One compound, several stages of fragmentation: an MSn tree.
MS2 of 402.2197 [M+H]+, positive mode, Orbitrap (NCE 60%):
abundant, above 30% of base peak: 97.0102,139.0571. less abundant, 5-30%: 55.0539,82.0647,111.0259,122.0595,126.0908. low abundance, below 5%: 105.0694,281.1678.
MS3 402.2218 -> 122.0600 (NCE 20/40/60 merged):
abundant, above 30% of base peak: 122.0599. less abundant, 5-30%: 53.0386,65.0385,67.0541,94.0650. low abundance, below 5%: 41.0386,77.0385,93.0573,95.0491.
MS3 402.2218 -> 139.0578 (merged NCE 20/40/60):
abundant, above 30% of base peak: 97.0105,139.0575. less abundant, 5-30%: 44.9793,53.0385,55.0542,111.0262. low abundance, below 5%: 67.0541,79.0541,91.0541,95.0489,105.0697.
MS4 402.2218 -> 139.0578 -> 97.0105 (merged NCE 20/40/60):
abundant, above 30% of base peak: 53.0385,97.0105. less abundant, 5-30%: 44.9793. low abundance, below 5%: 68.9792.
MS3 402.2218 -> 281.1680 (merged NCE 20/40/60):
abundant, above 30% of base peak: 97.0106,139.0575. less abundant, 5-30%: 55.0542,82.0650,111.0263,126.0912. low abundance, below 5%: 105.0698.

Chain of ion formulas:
C22H32N3O2S+ -(C15H24N2OS)-> C7H8NO+
C22H32N3O2S+ -(C14H21N3O2)-> C8H11S+ -(C3H6)-> C5H5S+
C22H32N3O2S+ -(C7H7NO)-> C15H25N2OS+
Write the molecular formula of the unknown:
C22H31N3O2S
To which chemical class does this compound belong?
N-acylpiperidines
What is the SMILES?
Cc1cc(C)c(C(=O)N2CCC(CC(=O)NC(c3cccs3)C(C)C)CC2)[nH]1
Record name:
2-[1-(3,5-DIMETHYL-1H-PYRROLE-2-CARBONYL)PIPERIDIN-4-YL]-N-[2-METHYL-1-(THIOPHEN-2-YL)PROPYL]ACETAMIDE
